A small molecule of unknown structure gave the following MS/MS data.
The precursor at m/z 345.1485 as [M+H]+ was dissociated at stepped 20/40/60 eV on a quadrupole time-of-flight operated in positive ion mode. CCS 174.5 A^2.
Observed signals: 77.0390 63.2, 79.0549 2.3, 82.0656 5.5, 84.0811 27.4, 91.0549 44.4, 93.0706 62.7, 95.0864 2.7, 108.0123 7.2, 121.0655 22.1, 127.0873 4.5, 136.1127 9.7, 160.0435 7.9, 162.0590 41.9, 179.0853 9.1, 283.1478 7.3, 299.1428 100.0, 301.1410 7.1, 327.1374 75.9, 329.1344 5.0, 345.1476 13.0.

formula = C15H24N2O5S
smiles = CS(=O)(=O)N1CCC(CNC(=O)C2(C(=O)O)CC3(CCC3)C2)C1
name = 2-{[(1-methanesulfonylpyrrolidin-3-yl)methyl]carbamoyl}spiro[3.3]heptane-2-carboxylic acid
